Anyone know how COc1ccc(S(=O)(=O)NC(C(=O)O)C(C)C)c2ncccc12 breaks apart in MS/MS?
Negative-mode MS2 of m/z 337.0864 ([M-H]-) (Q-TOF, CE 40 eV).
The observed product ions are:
| m/z | rel. int. | ion |
|---|---|---|
| 237.034 | 123 | C10H9N2O3S- |
| 222.023 | 106 | C10H8NO3S- |
| 208.006 | 21 | C9H6NO3S- |
| 171.055 | 35 |  |
| 159.032 | 143 |  |
| 158.061 | 999 | C10H8NO- |
| 158.048 | 221 |  |
| 143.038 | 720 |  |
| 115.044 | 25 | C8H5N- |
Collision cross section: 178.1
